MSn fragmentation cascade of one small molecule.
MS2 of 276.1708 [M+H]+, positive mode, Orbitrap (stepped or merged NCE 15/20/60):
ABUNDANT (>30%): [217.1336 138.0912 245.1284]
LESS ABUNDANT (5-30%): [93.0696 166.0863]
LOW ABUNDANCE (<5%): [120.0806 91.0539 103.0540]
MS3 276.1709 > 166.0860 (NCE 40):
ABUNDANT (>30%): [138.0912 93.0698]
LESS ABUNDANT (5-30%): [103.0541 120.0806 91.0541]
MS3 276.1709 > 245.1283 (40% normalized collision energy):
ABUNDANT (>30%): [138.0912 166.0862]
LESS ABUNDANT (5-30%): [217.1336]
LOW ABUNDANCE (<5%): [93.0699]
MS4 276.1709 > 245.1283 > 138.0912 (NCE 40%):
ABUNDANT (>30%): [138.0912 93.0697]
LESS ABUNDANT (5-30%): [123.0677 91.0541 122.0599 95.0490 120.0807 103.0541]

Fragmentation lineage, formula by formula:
C15H22N3O2+ -(CH5N)-> C14H17N2O2+
Q: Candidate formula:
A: C15H21N3O2
Q: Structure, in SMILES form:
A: CNC(=O)C1CCCN1C(=O)c1ccc(C(C)C)cn1
